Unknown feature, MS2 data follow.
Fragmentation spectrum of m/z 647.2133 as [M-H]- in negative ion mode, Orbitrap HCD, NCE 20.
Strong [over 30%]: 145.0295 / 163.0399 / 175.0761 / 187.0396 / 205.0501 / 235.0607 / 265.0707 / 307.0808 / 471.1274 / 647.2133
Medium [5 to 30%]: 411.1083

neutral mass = 648.2207
precursor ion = C35H35O12-
diagnostic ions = 163.0399 = coumarate
formula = C35H36O12
rdbe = 18
smiles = CC1CC(OC2OC(COC(=O)C=Cc3ccc(O)cc3)C(OC(=O)C=Cc3ccc(O)cc3)C(O)C2O)Cc2cc(O)cc(O)c21
name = feroxin B
